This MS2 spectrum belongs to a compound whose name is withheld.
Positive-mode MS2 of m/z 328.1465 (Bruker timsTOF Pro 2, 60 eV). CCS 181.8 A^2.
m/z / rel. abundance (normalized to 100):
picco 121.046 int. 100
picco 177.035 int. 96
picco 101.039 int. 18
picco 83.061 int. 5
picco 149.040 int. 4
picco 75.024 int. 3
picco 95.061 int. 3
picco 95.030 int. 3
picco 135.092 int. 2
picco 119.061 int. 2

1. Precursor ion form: [M+H]+
2. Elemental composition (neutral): C18H18FN3O2
3. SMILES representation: Cc1ccc(F)c2oc(C(=O)N3CCCC3c3ccnn3C)cc12
